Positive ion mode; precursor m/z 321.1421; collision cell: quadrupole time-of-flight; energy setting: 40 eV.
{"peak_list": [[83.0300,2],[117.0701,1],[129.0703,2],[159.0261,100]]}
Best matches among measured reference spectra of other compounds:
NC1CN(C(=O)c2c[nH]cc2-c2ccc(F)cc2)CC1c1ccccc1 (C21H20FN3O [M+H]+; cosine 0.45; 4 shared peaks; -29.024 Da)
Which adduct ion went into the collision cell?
[M+H]+
Formula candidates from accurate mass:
C17H18F2N2O2 (+3.7 ppm), C19H25ClS (-5.4 ppm), C20H17FN2O (+7.3 ppm); 46 CHNOPSFCl formulas within 10 ppm
From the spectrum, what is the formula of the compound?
C17H18F2N2O2
Give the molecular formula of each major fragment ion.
159.0261 C7H5F2O2+
Contained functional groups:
amide, primary amine, benzene ring, pyrrolidine, furan
Structure, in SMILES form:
Cc1cc(C(F)F)oc1C(=O)N1CC(N)C(c2ccccc2)C1
